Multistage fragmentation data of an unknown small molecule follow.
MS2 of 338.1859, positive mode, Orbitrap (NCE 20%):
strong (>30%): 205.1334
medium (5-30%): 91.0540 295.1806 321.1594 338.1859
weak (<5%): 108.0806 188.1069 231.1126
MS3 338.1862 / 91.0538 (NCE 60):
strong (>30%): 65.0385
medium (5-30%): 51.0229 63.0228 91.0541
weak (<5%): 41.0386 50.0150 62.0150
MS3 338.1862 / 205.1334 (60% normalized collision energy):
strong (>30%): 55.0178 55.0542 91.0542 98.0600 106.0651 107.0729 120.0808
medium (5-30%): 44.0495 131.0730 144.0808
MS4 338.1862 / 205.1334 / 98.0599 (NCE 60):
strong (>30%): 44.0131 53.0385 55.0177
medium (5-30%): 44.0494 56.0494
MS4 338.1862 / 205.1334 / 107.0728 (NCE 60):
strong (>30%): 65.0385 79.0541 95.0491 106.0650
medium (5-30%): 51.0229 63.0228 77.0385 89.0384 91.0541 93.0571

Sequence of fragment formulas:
C20H24N3O2+, minus C13H17N3O2 gives C7H7+
C20H24N3O2+, minus C8H7NO gives C12H17N2O+, minus C7H9N gives C5H8NO+
C20H24N3O2+, minus C8H7NO gives C12H17N2O+, minus C5H8NO gives C7H9N+
{"adduct": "[M+H]+", "formula": "C20H23N3O2", "smiles": "Cc1ccc(N2CC(CNC(=O)NCc3ccccc3)CC2=O)cc1"}
